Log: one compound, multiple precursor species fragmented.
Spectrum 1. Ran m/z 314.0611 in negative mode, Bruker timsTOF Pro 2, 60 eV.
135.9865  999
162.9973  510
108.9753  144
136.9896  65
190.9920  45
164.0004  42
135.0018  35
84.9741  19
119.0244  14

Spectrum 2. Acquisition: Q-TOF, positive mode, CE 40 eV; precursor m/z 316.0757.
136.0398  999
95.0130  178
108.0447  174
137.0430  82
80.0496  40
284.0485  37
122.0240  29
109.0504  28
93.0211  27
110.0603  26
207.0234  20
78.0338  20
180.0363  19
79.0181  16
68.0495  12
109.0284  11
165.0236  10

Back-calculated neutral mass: 315.0684 from 314.0611 as [M-H]-; 315.0684 from 316.0757 as [M+H]+.
1. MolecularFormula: C15H13N3O3S
2. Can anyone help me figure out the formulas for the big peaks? from the [M+H]+ precursor, 284.0485 C14H10N3O2S+, 136.0398 C7H6NO2+, 108.0447 C6H6NO+, 80.0496 C5H6N+
3. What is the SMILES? COc1ccc2nc(NC(=O)c3ccc(OC)nc3)sc2c1
